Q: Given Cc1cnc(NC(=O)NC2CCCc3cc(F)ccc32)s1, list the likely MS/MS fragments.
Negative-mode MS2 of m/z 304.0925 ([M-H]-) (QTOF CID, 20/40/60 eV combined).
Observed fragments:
97.994(53)
113.018(999)
304.093(200)
CCS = 176.2
